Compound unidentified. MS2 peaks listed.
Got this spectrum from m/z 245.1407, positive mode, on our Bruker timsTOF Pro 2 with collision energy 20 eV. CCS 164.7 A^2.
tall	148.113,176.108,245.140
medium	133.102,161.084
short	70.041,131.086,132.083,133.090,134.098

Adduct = [M+H]+
Neutral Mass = 244.1324
Precursor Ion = C13H17N4O+
Fragments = 176.108 C11H14NO+; 148.113 C10H14N+
Formula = C13H16N4O
Rdbe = 8
Groups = amide, benzene ring
Smiles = c1ncn(C(C)C(=O)Nc2ccc(C)c(C)c2)n1
